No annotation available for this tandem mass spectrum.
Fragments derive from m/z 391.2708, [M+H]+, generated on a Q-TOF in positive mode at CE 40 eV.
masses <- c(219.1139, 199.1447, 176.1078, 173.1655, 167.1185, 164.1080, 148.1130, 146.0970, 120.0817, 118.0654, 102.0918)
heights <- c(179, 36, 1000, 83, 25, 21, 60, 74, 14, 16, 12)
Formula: C21H34N4O3
Smiles: c1(N2CCOCC2)ccccc1CNC(=O)N1CCN(CCOC)C(CC)C1
